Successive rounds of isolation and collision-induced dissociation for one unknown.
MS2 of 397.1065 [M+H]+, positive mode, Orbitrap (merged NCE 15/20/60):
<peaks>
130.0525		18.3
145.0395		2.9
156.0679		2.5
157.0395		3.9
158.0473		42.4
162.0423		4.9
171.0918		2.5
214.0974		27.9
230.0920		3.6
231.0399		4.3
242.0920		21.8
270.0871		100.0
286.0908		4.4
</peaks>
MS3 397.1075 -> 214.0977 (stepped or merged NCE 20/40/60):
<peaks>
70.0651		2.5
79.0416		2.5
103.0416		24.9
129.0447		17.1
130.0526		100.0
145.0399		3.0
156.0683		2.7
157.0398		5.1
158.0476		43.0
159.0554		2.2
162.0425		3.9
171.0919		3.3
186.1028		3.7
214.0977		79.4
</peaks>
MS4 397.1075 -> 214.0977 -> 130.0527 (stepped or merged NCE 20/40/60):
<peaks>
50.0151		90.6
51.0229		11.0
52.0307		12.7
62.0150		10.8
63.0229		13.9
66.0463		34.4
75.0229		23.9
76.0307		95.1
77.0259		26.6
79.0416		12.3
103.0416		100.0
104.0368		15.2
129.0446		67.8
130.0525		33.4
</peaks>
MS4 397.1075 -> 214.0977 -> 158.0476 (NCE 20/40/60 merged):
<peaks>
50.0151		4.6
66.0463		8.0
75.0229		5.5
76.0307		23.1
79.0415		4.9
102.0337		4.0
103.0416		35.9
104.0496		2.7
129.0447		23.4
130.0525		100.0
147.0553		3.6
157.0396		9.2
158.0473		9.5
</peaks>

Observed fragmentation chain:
C20H18ClN4O3+ -(C8H6ClNO2)-> C12H12N3O+ -(C4H6NO)-> C8H6N2+
C20H18ClN4O3+ -(C8H6ClNO2)-> C12H12N3O+ -(C3H6N)-> C9H6N2O+
Formula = C20H17ClN4O3
Smiles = c1(=O)cnc2cc(C(=O)NC3CC3)ccc2n1CC(=O)Nc1ccc(Cl)cc1
